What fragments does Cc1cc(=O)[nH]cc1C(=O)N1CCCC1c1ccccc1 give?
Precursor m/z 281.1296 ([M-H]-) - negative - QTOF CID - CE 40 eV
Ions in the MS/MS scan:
#, m/z, height, Annotation
1, 106.0300, 25, C6H4NO-
2, 107.0380, 1000, C6H5NO-
3, 108.0458, 734, C6H6NO-
4, 133.0407, 145, C7H5N2O-
5, 135.0318, 358, C7H5NO2-
6, 136.0395, 150, C7H6NO2-
7, 147.0569, 33, C8H7N2O-
8, 151.0499, 26, C7H7N2O2-
9, 163.0510, 172, C8H7N2O2-
10, 281.1311, 835, C17H17N2O2-
CCS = 173.6
